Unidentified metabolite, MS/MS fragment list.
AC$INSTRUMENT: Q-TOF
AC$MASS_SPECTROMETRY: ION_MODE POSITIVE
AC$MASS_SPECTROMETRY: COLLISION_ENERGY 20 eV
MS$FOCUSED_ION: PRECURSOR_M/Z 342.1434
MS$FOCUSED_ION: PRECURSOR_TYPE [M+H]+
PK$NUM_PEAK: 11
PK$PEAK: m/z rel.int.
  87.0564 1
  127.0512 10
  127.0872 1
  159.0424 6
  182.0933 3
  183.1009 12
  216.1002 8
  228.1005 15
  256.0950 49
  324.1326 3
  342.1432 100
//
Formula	C16H18F3N3O2
Smiles	C1CN(C(=O)CN(Cc2ccccc2C(F)(F)F)C2CC2)C(=O)N1
